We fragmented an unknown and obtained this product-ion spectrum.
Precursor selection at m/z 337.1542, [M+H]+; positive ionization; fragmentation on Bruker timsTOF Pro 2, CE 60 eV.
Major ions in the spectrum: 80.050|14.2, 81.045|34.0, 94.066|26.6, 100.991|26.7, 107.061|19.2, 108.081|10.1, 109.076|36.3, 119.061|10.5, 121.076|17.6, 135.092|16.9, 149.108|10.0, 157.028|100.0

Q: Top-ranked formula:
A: C15H21ClN6O
Q: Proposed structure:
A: CCn1cc(C2OCCCC2CNc2ncnc(N)c2Cl)cn1
